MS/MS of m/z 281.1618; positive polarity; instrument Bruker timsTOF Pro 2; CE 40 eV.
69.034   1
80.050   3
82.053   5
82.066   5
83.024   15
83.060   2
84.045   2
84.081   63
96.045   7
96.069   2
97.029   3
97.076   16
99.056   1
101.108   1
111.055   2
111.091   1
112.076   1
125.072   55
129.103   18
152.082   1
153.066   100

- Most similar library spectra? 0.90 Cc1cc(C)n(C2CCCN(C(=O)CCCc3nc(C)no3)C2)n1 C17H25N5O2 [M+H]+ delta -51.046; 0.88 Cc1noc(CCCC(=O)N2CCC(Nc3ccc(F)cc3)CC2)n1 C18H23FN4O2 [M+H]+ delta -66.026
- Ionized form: [M+H]+
- How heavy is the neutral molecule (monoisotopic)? 280.1535
- Formulas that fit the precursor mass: C13H20N4O3 (+3.5 ppm), C11H17FN8 (-5.3 ppm), C8H21ClN8O (+6.6 ppm), C12H24O7 (+8.3 ppm); 13 CHNOPSFCl formulas within 10 ppm
- Empirical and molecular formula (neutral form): C13H20N4O3
- What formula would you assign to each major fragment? 153.066 C7H9N2O2+, 129.103 C6H13N2O+, 125.072 C6H9N2O+, 97.076 C5H9N2+, 84.081 C5H10N+
- Propose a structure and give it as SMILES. Cc1noc(CCCC(=O)NC2CCCCNC2=O)n1
- Which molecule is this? 4-(3-methyl-1,2,4-oxadiazol-5-yl)-N-(2-oxoazepan-3-yl)butanamide
